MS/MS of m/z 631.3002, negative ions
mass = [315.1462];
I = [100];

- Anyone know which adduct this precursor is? [2M-H]-
- Elemental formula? C16H20N4O3
- Instrument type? Bruker timsTOF Pro 2
- Collision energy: 20 eV
- Collision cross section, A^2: 241.8
